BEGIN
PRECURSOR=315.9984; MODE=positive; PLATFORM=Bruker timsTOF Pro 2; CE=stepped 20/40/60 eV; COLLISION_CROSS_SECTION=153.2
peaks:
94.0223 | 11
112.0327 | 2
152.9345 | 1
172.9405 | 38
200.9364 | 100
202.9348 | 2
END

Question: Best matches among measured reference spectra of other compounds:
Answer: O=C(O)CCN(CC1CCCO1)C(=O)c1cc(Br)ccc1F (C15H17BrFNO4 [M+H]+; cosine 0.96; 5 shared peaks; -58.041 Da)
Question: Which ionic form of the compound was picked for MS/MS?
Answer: [M+H]+
Question: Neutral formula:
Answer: C12H11BrFNO3
Question: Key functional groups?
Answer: carboxylic acid; amide; benzene ring; aryl fluoride; aryl bromide
Question: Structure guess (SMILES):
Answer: O=C(O)CN(C(=O)c1cc(F)ccc1Br)C1CC1
Question: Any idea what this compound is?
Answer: 2-[1-(2-bromo-5-fluorophenyl)-N-cyclopropylformamido]acetic acid
